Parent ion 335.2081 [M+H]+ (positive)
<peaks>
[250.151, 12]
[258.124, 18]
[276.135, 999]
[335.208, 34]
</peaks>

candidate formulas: C17H26N4O3 (+1.0 ppm), C15H28F2N4S (+1.6 ppm), C17H34O2S2 (+2.4 ppm); 20 CHNOPSFCl formulas within 10 ppm
formula: C17H26N4O3
fragments: 276.135 C14H18N3O3+
smiles: CCCNC(=O)NC(=O)CNc1ccccc1N1CCC(O)CC1
instrument: Bruker timsTOF Pro 2
collision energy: 20 eV
ccs: 184.3
